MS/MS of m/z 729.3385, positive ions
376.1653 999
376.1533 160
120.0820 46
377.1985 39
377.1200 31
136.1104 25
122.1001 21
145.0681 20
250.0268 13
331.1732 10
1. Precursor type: [2M+Na]+
2. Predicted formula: C20H23N3O3
3. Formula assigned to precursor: C40H46N6NaO6+
4. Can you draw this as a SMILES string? CC(C(=O)Nc1ccc(NC(=O)c2ccccc2)nc1)C1CCOCC1
5. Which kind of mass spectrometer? Bruker timsTOF Pro 2
6. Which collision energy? 60 eV
7. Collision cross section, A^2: 265.3
